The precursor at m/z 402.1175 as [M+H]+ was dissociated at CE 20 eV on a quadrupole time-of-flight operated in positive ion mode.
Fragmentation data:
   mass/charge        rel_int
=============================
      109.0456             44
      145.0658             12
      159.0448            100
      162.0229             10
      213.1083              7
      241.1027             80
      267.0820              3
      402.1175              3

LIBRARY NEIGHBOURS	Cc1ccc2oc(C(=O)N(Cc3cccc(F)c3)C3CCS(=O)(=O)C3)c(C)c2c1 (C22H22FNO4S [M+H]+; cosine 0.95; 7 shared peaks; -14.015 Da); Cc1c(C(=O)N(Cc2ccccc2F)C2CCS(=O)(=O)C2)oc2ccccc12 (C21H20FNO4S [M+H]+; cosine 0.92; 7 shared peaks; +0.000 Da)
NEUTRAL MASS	401.1097
CANDIDATE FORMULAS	C21H20FNO4S (+1.3 ppm), C15H21FN5O3PS (+3.9 ppm), C18H16FN5O5 (-8.3 ppm); 159 CHNOPSFCl formulas within 10 ppm
FORMULA	C21H20FNO4S
FRAGMENTS	109.0456 C7H6F+
DIAGNOSTIC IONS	109.0456 = fluorobenzyl
SMILES	Cc1c(C(=O)N(Cc2cccc(F)c2)C2CCS(=O)(=O)C2)oc2ccccc12
